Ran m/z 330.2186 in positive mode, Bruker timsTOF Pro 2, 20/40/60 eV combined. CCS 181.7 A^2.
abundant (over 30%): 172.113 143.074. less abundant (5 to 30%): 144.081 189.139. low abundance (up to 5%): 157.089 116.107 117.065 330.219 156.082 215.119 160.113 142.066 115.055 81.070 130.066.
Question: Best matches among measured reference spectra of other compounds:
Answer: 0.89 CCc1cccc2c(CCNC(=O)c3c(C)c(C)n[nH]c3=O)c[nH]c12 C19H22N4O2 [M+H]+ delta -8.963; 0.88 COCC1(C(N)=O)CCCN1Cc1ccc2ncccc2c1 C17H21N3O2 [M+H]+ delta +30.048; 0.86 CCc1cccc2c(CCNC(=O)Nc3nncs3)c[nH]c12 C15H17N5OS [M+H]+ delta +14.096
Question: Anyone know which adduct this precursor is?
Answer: [M+H]+
Question: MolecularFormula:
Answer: C19H27N3O2
Question: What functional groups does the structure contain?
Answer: alcohol, urea, benzene ring, indole
Question: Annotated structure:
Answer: CCc1cccc2c(CCNC(=O)NC3CCC(O)CC3)c[nH]c12
